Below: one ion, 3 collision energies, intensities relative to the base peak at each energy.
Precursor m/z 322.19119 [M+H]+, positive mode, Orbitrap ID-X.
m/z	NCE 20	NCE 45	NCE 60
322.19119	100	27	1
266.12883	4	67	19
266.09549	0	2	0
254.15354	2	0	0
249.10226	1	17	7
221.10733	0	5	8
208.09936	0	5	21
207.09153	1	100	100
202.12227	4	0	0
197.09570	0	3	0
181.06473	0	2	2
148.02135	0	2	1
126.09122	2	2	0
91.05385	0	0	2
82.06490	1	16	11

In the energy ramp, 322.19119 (C20H24N3O+) starts as the base peak and 207.09153 (C14H11N2+) ends as it.
{"fragments": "266.12883 C16H16N3O+, 249.10226 C16H13N2O+, 208.09936 C14H12N2+, 207.09153 C14H11N2+, 82.06490 C5H8N+", "formula": "C20H23N3O", "smiles": "CC(C)(C)NC(=O)CCc1ccc2nc(-c3ccccc3)[nH]c2c1"}
